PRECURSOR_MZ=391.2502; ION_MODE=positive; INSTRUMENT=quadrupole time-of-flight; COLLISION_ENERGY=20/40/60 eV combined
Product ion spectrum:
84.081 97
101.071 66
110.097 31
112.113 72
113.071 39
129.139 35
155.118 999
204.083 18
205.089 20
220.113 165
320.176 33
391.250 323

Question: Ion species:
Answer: [M+H]+
Question: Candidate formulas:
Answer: C21H31FN4O2 (-0.5 ppm), C24H30N4O (+2.5 ppm), C16H31F5N4O (+2.9 ppm), C18H32F2N4O3 (-3.4 ppm), C14H28F2N10O (+3.5 ppm); 39 CHNOPSFCl formulas within 10 ppm
Question: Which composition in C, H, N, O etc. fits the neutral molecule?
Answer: C24H30N4O
Question: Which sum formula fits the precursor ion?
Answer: C24H31N4O+
Question: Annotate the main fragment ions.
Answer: 220.113 C16H14N+, 155.118 C8H15N2O+, 112.113 C7H14N+, 101.071 C4H9N2O+, 84.081 C5H10N+
Question: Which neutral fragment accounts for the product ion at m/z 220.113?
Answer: C8H17N3O
Question: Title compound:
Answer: 1-[2-(1H-indol-3-yl)-2-phenylethyl]-3-[3-(pyrrolidin-1-yl)propyl]urea
Question: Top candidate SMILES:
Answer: c1(C(CNC(=O)NCCCN2CCCC2)c2ccccc2)c[nH]c2ccccc12
